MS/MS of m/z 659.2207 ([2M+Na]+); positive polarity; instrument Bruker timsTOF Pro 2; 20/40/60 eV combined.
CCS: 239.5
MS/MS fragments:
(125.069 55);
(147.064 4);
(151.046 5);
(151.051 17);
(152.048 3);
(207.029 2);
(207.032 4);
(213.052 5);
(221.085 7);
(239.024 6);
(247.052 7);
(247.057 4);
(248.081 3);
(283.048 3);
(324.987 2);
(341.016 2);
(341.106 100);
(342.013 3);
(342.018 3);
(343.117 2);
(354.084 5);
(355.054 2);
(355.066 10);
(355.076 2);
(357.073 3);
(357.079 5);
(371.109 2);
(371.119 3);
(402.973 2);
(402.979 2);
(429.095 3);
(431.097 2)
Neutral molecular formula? C15H18N4O2S
Which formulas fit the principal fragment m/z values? 125.069 C4H10N2NaO+
Top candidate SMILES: CCNC(=O)CNC(=O)Nc1nc(Cc2ccccc2)cs1
